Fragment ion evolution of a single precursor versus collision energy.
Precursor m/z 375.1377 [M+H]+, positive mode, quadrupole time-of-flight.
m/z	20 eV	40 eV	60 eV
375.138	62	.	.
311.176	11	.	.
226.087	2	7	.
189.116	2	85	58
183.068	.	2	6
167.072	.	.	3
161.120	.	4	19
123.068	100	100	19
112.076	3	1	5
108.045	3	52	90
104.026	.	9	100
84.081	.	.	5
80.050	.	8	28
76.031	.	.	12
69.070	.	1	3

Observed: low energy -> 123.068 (C7H9NO+) base peak; high energy -> 104.026 (C7H4O+) base peak.
1. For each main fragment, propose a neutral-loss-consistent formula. 189.116 C12H15NO+; 161.120 C11H15N+; 123.068 C7H9NO+; 108.045 C6H6NO+; 104.026 C7H4O+; 80.050 C5H6N+; 76.031 C6H4+
2. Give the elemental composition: C19H22N2O4S
3. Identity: N-(2-methoxyphenyl)-4-(piperidine-1-carbonyl)benzene-1-sulfonamide
4. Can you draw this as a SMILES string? COc1ccccc1NS(=O)(=O)c1ccc(C(=O)N2CCCCC2)cc1
